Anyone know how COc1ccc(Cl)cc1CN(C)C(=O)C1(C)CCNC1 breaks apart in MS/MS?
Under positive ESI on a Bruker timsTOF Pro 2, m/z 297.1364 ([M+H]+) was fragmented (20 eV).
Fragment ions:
(155.026 100)
(297.137 88)
(186.069 18)
(112.076 10)
(84.082 8)
(141.103 6)
(125.017 4)
(266.095 2)
Collision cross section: 171.4
